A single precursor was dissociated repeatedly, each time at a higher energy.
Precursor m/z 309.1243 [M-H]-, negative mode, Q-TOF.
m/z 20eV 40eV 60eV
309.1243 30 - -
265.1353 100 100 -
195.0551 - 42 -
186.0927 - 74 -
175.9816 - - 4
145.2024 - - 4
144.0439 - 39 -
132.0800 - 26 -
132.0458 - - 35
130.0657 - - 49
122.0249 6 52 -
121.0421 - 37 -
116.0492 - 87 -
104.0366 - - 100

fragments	265.1353 C17H17N2O-, 195.0551 C12H7N2O-, 186.0927 C12H12NO-, 144.0439 C9H6NO-, 132.0800 C9H10N-, 132.0458 C8H6NO-, 130.0657 C9H8N-, 122.0249 C6H4NO2-
formula	C18H18N2O3
smiles	O=C(O)c1cncc(C(=O)N2CCCCCc3ccccc32)c1
